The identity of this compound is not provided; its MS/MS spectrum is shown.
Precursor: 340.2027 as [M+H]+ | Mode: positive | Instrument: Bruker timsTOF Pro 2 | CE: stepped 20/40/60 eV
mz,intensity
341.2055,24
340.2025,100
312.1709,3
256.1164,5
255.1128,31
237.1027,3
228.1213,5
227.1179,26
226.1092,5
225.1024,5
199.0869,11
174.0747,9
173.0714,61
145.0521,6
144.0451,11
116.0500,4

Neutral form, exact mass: 339.1947
Identify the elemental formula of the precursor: C20H26N3O2+
Suggest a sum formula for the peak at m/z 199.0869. C12H11N2O+
Which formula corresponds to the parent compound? C20H25N3O2
DBE: 10
Molecular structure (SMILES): O=C(NCC1CCC1)C1CCN(c2ccc3cccc(O)c3n2)CC1
